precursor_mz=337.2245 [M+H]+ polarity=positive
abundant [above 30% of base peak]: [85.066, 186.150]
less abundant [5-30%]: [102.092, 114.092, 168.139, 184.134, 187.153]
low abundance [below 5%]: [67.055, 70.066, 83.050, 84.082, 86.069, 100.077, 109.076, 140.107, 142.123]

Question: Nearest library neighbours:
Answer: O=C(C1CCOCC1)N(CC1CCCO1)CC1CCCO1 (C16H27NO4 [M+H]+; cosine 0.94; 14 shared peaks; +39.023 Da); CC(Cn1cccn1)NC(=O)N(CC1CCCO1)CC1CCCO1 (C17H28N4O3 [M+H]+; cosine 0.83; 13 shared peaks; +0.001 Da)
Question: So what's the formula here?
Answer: C17H28N4O3
Question: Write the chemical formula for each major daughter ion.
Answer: 186.150 C10H20NO2+, 102.092 C5H12NO+, 85.066 C5H9O+
Question: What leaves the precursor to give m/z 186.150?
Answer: C7H9N3O
Question: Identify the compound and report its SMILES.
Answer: Cn1cc(CCNC(=O)N(CC2CCCO2)CC2CCCO2)cn1
Question: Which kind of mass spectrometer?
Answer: Bruker timsTOF Pro 2
Question: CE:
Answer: 40 eV
Question: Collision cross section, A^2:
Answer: 177.4
